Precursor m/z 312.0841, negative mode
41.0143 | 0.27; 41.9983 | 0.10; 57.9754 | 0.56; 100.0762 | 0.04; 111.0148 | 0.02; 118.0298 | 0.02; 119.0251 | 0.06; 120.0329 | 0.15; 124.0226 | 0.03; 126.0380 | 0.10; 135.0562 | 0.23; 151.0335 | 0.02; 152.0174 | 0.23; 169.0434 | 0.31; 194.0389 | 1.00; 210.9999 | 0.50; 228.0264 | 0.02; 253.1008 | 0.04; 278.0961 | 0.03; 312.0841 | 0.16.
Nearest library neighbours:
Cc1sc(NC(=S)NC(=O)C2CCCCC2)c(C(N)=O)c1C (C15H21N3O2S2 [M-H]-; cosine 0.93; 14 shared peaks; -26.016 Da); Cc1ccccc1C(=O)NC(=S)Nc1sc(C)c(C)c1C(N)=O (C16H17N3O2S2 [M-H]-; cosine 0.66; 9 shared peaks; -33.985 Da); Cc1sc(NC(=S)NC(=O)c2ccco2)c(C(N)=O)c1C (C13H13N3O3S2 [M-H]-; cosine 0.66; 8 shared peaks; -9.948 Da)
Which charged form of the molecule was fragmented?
[M-H]-
Possible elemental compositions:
C13H19N3O2S2 (-1.6 ppm), C13H11N7O3 (-3.1 ppm), C12H19Cl2F2N3 (-3.3 ppm), C10H20NO8P (-4.1 ppm); 27 CHNOPSFCl formulas within 5 ppm
Proposed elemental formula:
C13H19N3O2S2
Ion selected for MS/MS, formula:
C13H18N3O2S2-
Identify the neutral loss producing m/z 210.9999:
C5H11NO
Are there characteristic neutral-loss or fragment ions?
41.9983 = cyanate
Structure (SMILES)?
C(C(=O)NC(=S)Nc1sc(C)c(C)c1C(N)=O)C(C)C
Instrument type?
Orbitrap ID-X, MSn scans merged into one pseudo-MS2
Collision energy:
stepped or merged NCE 20/30/40/60
